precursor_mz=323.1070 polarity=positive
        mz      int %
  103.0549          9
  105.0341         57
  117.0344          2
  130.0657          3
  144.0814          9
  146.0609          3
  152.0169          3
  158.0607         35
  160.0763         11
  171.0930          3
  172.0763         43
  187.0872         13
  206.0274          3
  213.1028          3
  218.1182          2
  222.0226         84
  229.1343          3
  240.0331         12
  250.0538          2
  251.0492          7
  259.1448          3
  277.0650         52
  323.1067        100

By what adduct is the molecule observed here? [M+H]+. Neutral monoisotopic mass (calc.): 322.0987. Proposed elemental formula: C15H18N2O4S. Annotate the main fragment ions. 277.0650 C13H13N2O3S+, 251.0492 C11H11N2O3S+, 222.0226 C10H8NO3S+, 160.0763 C10H10NO+, 158.0607 C10H8NO+, 146.0609 C9H8NO+. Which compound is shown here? 4-[(3-ethoxyazetidin-1-yl)sulfonyl]-2-methyl-5-phenyl-1,3-oxazole. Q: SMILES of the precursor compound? CCOC1CN(S(=O)(=O)c2nc(C)oc2-c2ccccc2)C1. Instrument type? Bruker timsTOF Pro 2. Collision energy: 20 eV. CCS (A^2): 172.2.
